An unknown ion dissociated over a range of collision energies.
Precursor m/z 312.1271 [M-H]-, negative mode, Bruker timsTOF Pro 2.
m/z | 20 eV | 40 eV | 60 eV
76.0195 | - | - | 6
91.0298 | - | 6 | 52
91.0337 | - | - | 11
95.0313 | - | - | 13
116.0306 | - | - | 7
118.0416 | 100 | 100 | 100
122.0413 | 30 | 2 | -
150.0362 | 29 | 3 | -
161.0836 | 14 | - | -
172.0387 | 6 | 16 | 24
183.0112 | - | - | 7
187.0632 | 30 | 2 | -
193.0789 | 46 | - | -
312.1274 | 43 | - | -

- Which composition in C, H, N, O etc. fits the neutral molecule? C16H16FN5O
- Resolved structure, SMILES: CC(NC(=O)NCc1ccc(F)cc1)c1nnc2ccccn12
